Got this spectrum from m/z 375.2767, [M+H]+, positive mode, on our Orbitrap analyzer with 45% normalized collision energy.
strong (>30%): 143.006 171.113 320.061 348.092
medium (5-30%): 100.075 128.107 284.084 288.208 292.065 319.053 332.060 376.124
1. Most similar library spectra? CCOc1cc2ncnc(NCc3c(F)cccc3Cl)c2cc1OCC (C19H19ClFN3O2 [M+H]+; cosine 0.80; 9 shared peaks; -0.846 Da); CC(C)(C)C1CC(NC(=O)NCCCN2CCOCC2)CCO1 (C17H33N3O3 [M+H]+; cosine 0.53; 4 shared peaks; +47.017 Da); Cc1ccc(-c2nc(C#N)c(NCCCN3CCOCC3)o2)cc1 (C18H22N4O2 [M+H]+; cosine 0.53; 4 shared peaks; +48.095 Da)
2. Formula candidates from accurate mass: C20H39ClN2O2 (-1.6 ppm), C21H34N4O2 (+3.3 ppm), C11H32F2N10O2 (+4.4 ppm); 7 CHNOPSFCl formulas within 5 ppm
3. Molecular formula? C21H34N4O2
4. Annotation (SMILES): CCCCC1CCC(c2nc(C#N)c(NCCCN3CCOCC3)o2)CC1
